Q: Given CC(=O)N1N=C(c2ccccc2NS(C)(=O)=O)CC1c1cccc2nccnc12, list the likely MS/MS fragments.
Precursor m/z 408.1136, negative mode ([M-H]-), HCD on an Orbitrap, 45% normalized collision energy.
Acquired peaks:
[58.029 ... 23% C2H4NO-; 63.962 ... 24%; 78.985 ... 100%; 93.996 ... 12%; 143.060 ... 24%; 158.071 ... 11%; 186.066 ... 21%; 271.097 ... 17%]
